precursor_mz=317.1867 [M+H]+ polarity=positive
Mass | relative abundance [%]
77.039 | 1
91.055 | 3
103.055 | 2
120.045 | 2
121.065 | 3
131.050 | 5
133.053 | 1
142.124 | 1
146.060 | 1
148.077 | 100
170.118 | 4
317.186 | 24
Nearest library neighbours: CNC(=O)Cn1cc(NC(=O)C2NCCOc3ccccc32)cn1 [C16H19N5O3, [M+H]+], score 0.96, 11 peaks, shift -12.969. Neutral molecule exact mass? 316.1787. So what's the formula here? C18H24N2O3. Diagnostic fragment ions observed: 91.055 = benzyl/tropylium. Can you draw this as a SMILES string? N1CCOc2ccccc2C1C(=O)N1CCC2(CCOCC2)C1. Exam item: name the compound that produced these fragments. 5-{8-oxa-2-azaspiro[4.5]decane-2-carbonyl}-2,3,4,5-tetrahydro-1,4-benzoxazepine. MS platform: Bruker timsTOF Pro 2. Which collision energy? stepped 20/40/60 eV. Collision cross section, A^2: 174.0.
